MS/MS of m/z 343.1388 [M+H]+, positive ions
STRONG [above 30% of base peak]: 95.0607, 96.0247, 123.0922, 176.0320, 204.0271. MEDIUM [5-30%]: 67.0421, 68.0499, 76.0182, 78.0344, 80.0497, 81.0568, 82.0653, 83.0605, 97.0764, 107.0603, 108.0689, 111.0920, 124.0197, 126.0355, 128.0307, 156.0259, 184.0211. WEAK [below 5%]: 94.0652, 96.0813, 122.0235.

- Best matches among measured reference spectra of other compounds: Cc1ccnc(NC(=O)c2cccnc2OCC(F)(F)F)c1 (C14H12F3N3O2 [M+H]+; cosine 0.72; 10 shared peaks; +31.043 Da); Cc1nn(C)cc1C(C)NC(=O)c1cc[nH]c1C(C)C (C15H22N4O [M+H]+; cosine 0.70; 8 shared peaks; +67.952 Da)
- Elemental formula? C15H17F3N4O2
- Parent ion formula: C15H18F3N4O2+
- Annotate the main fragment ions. 204.0271 C8H5F3NO2+, 176.0320 C7H5F3NO+, 123.0922 C7H11N2+, 95.0607 C5H7N2+, 82.0653 C5H8N+
- Annotated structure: CCc1nn(C)cc1CNC(=O)c1cccnc1OCC(F)(F)F
- Which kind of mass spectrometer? Bruker timsTOF Pro 2
- Energy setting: 60 eV
- CCS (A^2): 176.6
